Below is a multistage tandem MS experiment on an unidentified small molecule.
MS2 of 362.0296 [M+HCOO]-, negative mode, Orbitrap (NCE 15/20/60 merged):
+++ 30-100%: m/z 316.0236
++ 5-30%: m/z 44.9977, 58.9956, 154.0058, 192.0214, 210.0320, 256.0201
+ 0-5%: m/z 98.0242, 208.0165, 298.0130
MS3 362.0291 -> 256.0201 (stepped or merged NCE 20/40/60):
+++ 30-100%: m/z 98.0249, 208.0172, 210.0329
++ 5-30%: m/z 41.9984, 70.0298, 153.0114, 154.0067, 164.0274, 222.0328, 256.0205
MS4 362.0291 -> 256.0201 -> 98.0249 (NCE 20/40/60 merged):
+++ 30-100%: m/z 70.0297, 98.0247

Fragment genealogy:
C14H17ClNO4S2- -(C3H6O2S)-> C11H11ClNO2S- -(C7H7ClS)-> C4H4NO2-
Question: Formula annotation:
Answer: C13H16ClNO2S2
Question: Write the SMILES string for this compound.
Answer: c1(C(=O)NCC2(O)CSCCSC2)cccc(Cl)c1
Question: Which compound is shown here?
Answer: 3-Chloro-N-[(6-hydroxy-1,4-dithiepan-6-yl)methyl]benzamide
